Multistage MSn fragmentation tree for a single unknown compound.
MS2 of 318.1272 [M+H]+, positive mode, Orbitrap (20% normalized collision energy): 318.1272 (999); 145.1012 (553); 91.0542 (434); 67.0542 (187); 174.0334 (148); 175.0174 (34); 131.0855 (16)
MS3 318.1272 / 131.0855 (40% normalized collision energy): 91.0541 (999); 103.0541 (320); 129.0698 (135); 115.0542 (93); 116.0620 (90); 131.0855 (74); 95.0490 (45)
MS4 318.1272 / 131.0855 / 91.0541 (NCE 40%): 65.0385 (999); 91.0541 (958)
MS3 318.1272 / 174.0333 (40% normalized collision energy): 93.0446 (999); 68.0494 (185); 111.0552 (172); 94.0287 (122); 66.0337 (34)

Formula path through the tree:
C16H20N3O2S+, minus C6H9N3O2S gives C10H11+, minus C3H4 gives C7H7+
C16H20N3O2S+, minus C11H12 gives C5H8N3O2S+
Candidate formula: C16H19N3O2S. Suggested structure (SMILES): C1CC(CNc2ncccc2S(N)(=O)=O)(c2ccccc2)C1.
